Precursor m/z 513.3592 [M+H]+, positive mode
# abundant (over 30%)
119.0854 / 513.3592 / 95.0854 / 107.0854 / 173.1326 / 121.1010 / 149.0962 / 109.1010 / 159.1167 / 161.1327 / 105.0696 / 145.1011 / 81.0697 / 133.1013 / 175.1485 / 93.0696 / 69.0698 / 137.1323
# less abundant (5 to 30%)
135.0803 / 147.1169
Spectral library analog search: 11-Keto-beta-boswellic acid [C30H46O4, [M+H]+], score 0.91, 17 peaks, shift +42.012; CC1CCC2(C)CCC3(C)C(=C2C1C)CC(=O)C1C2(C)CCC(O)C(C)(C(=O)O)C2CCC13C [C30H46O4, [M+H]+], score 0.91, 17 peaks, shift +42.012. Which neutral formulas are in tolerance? C27H51F3O3S (+1.6 ppm), C33H52S2 (+1.7 ppm), C24H50ClFN4O4 (+2.9 ppm), C32H48O5 (+3.4 ppm); 45 CHNOPSFCl formulas within 5 ppm. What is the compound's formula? C32H48O5. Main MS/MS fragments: 173.1326 C13H17+, 121.1010 C9H13+, 119.0854 C9H11+, 107.0854 C8H11+, 95.0854 C7H11+. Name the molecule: AKBA. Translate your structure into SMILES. CC(=O)OC1CCC2(C)C(CCC3(C)C2C(=O)C=C2C4C(C)C(C)CCC4(C)CCC23C)C1(C)C(=O)O. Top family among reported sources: Burseraceae. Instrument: Orbitrap ID-X. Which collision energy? NCE 20/45/60 merged.
